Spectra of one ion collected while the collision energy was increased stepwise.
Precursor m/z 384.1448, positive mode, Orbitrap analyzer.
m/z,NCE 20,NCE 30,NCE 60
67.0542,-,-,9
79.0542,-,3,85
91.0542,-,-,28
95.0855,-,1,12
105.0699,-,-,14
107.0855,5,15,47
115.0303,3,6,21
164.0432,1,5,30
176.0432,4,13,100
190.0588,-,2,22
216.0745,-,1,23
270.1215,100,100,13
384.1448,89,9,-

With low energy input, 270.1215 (C13H15F3N3+) is the prominent product ion; with high energy input, 176.0432 (C6H5F3N3+) is.
ADDUCT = [M+H]+
FRAGMENTS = 270.1215 C13H15F3N3+; 216.0745 C9H9F3N3+; 190.0588 C7H7F3N3+; 176.0432 C6H5F3N3+; 164.0432 C5H5F3N3+; 115.0303 C4H4FN2O+; 107.0855 C8H11+; 105.0699 C8H9+
FORMULA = C17H17F4N5O
SMILES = Fc1cnc(OCC23CCCC2CN(c2ccc(C(F)(F)F)nn2)C3)nc1
